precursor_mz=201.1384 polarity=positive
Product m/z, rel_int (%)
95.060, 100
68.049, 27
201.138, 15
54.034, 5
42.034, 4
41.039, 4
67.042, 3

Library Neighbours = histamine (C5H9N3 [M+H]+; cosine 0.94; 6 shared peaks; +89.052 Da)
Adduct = [M+H]+
Formula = C13H16N2
Fragments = 95.060 C5H7N2+
Groups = benzene ring, imidazole
Smiles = Cc1cccc(C(C)c2cnc[nH]2)c1C
Instrument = Orbitrap ID-X, MSn scans merged into one pseudo-MS2
Collision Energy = stepped or merged NCE 20/30/40/60
